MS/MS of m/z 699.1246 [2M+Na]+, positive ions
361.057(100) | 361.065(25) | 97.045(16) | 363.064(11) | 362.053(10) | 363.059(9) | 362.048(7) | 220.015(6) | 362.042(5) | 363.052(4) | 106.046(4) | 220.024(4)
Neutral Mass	338.0671
Formula	C14H15FN4OS2
Fragments	97.045 C6H6F+
Rdbe	9
Smiles	O=C(CSc1nnc(NC2CC2)s1)NCc1ccc(F)cc1
Name	2-{[5-(cyclopropylamino)-1,3,4-thiadiazol-2-yl]sulfanyl}-N-[(4-fluorophenyl)methyl]acetamide
Instrument	Bruker timsTOF Pro 2
Collision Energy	60 eV
Ccs	241.8
